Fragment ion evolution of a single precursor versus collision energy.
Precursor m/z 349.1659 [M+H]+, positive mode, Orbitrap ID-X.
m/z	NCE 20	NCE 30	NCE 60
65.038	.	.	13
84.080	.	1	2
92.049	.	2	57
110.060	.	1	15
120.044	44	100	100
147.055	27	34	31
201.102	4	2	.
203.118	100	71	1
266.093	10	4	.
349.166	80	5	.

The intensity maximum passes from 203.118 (C12H15N2O+) at low energy to 120.044 (C7H6NO+) at high energy.
What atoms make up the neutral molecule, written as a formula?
C20H20N4O2
Annotation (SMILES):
Cc1ccncc1C(=O)N1CCC(n2cnc3ccccc3c2=O)CC1
